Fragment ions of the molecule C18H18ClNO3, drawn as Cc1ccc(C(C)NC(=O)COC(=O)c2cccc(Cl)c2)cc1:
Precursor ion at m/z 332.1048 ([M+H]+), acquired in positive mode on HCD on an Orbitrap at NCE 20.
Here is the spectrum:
-----
119.085/100 (C9H11+)
138.994/7 (C7H4ClO+)
197.000/8 (C9H6ClO3+)
-----
